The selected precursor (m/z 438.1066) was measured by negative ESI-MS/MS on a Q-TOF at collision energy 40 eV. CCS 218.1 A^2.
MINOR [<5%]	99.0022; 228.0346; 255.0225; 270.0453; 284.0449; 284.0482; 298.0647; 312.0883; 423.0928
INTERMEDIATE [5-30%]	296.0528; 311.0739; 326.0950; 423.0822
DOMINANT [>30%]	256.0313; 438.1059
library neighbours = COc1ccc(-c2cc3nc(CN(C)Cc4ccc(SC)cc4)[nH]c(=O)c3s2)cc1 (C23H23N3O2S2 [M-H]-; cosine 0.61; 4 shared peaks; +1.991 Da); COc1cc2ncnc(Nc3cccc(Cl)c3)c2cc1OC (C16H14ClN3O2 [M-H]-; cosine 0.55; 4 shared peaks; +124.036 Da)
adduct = [M-H]-
neutral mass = 439.1137
candidate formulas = C21H21N5O2S2 (+0.5 ppm), C16H13F4N9O2 (+2.4 ppm), C19H12F3N9O (+5.0 ppm), C15H20ClF6N3O3 (+9.4 ppm); 251 CHNOPSFCl formulas within 10 ppm
formula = C21H21N5O2S2
smiles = c1(=O)[nH]c(CN2CCN(c3nccs3)CC2)nc2cc(-c3ccc(OC)cc3)sc12
